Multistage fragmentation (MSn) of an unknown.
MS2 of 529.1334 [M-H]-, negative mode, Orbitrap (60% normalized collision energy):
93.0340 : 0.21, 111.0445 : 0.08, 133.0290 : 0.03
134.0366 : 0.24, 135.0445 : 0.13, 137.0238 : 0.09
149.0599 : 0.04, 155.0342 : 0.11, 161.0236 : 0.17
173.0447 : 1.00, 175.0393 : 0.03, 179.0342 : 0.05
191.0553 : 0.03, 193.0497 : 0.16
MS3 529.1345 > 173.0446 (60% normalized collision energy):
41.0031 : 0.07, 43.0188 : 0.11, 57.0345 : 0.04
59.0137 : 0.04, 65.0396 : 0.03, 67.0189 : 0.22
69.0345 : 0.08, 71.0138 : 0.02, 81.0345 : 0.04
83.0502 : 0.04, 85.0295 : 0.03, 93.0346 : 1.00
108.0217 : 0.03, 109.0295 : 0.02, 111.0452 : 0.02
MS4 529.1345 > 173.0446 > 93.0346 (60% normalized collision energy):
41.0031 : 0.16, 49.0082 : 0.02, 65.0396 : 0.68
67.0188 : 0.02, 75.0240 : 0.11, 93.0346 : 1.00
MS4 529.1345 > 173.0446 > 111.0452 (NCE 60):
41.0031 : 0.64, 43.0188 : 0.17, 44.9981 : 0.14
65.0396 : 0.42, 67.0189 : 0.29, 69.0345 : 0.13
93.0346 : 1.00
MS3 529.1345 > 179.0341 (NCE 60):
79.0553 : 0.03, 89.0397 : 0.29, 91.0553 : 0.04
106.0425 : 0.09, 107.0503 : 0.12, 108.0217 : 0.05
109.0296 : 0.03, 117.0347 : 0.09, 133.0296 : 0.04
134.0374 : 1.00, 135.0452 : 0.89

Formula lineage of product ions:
C26H25O12- -(C19H16O7)-> C7H9O5- -(CH4O4)-> C6H5O-
C26H25O12- -(C19H16O7)-> C7H9O5- -(CH2O3)-> C6H7O2-
C26H25O12- -(C17H18O8)-> C9H7O4-
- Based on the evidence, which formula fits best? C26H26O12
- Chemotaxonomic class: Organic oxygen compounds > Organooxygen compounds
- Name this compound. 4-Caffeoyl-5-feruloylquinic acid
- Report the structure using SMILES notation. COc1cc(C=CC(=O)OC2CC(O)(C(=O)O)CC(O)C2OC(=O)C=Cc2ccc(O)c(O)c2)ccc1O
- Which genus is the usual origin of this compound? Coffea
